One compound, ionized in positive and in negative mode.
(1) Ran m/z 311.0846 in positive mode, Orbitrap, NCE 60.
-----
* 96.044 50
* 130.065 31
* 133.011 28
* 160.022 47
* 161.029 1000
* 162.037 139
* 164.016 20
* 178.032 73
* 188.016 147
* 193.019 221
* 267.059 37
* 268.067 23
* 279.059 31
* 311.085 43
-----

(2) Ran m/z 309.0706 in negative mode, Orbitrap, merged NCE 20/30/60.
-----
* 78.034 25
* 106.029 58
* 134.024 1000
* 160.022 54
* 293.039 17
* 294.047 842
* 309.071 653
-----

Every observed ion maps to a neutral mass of 310.0773 from 311.0846 as [M+H]+, 310.0779 from 309.0706 as [M-H]-.
Neutral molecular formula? C17H14N2O2S. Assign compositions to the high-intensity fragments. from the [M+H]+ precursor, 267.059 C15H11N2OS+, 188.016 C10H6NOS+, 162.037 C9H8NS+, 161.029 C9H7NS+, 160.022 C9H6NS+. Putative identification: N-(4-METHOXYPHENYL)-6-(THIOPHEN-3-YL)PYRIDINE-3-CARBOXAMIDE. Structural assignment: COc1ccc(NC(=O)c2ccc(-c3ccsc3)nc2)cc1.
